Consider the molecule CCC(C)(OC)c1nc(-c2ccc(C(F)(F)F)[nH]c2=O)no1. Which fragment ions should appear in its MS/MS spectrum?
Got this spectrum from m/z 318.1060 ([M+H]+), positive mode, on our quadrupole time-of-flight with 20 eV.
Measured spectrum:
High: 87.081
Mid: 232.034	286.081	318.107
Low: 184.032	204.039
CCS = 165.8
